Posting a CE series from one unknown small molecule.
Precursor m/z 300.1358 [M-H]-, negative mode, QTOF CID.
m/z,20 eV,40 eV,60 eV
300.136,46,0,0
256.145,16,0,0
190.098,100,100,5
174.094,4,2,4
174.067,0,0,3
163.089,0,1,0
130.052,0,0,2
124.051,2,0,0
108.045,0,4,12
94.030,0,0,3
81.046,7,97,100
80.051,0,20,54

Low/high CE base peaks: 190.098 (C10H12N3O-) / 81.046 (C4H5N2-).
FRAGMENTS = 256.145 C15H18N3O-; 190.098 C10H12N3O-; 108.045 C6H6NO-; 81.046 C4H5N2-; 80.051 C5H6N-
FORMULA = C16H19N3O3
SMILES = Cn1ncc(C(=O)O)c1C(=O)N1CC2C3C=CC(C3)C2(C)C1
